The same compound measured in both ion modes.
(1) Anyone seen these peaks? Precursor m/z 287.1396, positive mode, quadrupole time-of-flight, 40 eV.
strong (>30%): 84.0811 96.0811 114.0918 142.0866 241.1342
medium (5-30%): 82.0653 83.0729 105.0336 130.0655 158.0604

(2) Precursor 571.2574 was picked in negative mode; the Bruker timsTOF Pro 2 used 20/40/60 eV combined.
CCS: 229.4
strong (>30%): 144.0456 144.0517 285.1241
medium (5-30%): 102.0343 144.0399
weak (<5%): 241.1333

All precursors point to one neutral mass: 286.1323 from 287.1396 as [M+H]+; 286.1323 from 571.2574 as [2M-H]-.
Q: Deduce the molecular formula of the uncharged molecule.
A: C16H18N2O3
Q: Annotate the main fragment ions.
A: from the [M+H]+ precursor, 241.1342 C15H17N2O+; 142.0866 C7H12NO2+; 114.0918 C6H12NO+; 96.0811 C6H10N+; 84.0811 C5H10N+
Q: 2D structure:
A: CC1(C(=O)O)CCCN1Cc1cc(-c2ccccc2)on1
